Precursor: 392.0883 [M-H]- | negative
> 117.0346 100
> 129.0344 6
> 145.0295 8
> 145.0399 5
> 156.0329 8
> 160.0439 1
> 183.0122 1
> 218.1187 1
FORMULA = C20H15N3O6
SMILES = c1(OC)cc(-c2nonc2NC(=O)c2cc3ccccc3oc2=O)ccc1OC
NAME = N-[4-(3,4-dimethoxyphenyl)-1,2,5-oxadiazol-3-yl]-2-oxo-2H-chromene-3-carboxamide
INSTRUMENT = Bruker timsTOF Pro 2
COLLISION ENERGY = 60 eV
CCS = 193.6
